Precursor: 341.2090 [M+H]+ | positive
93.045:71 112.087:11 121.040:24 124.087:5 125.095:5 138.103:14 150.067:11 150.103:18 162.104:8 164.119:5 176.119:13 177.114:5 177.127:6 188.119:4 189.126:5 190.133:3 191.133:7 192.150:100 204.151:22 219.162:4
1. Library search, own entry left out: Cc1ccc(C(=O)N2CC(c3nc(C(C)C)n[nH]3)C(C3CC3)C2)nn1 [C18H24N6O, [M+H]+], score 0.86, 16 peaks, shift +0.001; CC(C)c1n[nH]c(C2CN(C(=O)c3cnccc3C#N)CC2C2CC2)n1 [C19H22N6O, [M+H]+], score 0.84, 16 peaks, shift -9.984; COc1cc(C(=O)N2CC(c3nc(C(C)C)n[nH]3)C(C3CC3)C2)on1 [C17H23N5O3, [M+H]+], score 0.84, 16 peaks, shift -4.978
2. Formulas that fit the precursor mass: C15H33FN2OS2 (-0.3 ppm), C10H26ClFN10 (+0.8 ppm), C18H24N6O (+1.7 ppm); 34 CHNOPSFCl formulas within 10 ppm
3. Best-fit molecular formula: C18H24N6O
4. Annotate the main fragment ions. 204.151 C12H18N3+; 192.150 C11H18N3+; 176.119 C10H14N3+; 150.103 C8H12N3+; 150.067 C7H8N3O+; 138.103 C7H12N3+; 121.040 C6H5N2O+; 93.045 C5H5N2+
5. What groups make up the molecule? amide; pyrrolidine
6. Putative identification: 2-[(3R,4R)-3-cyclopropyl-4-[3-(propan-2-yl)-1H-1,2,4-triazol-5-yl]pyrrolidine-1-carbonyl]-5-methylpyrazine
7. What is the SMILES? c1(C)cnc(C(=O)N2CC(c3nc(C(C)C)n[nH]3)C(C3CC3)C2)cn1
8. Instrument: Bruker timsTOF Pro 2
9. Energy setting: 40 eV
10. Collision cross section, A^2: 184.7
